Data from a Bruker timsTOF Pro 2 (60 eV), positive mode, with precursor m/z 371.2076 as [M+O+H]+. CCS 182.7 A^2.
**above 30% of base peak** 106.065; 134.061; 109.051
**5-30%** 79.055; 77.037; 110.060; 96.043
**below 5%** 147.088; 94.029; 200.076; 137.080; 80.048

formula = C20H26N4O2
smiles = CN(C)Cc1cc(OC2CCN(C(=O)c3cc[nH]c3C3CC3)C2)ccn1
name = [(4-{[1-(2-cyclopropyl-1H-pyrrole-3-carbonyl)pyrrolidin-3-yl]oxy}pyridin-2-yl)methyl]dimethylamine
